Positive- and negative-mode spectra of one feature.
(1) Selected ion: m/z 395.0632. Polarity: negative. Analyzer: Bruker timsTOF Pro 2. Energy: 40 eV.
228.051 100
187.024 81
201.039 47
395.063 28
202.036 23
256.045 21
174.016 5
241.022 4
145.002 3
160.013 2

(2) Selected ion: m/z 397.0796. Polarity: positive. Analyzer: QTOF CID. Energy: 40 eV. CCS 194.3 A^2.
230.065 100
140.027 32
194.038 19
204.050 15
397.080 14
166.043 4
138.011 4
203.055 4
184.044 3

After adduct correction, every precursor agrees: 396.0705 from 395.0632 as [M-H]-; 396.0723 from 397.0796 as [M+H]+.
Question: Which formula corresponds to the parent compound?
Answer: C16H12ClF3N6O
Question: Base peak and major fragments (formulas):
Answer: from the [M+H]+ precursor, 230.065 C8H7F3N5+; 204.050 C6H5F3N5+; 194.038 C10H9ClNO+; 140.027 C7H7ClN+
Question: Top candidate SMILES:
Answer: O=C1C(Nc2cc(C(F)(F)F)nc3ncnn23)CCN1c1ccc(Cl)cc1
